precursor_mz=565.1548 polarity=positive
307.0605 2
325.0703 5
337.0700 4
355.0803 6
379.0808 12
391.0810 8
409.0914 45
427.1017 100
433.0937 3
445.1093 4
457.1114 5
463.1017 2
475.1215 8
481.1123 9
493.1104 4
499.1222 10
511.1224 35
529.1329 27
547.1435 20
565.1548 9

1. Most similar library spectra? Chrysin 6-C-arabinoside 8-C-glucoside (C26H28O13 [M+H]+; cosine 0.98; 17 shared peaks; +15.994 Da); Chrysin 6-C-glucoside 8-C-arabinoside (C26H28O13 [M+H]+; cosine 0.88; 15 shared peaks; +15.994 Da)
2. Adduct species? [M+H]+
3. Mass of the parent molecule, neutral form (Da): 564.1479
4. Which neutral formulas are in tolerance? C17H31Cl2F5N6O3S (-0.1 ppm), C26H28O14 (-0.7 ppm), C26H22ClF5N6O (+2.0 ppm), C20H35ClF5O6PS (-4.5 ppm), C39H20F4 (-4.6 ppm); 387 CHNOPSFCl formulas within 5 ppm
5. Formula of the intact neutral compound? C26H28O14
6. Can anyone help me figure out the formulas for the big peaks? 547.1435 C26H27O13+; 529.1329 C26H25O12+; 511.1224 C26H23O11+; 427.1017 C22H19O9+; 409.0914 C22H17O8+
7. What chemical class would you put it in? Flavonoid glycosides
8. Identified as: Vicenin-1
9. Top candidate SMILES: O=c1cc(-c2ccc(O)cc2)oc2c(C3OC(CO)C(O)C(O)C3O)c(O)c(C3OCC(O)C(O)C3O)c(O)c12
10. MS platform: Orbitrap ID-X
11. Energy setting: 20% (normalized)
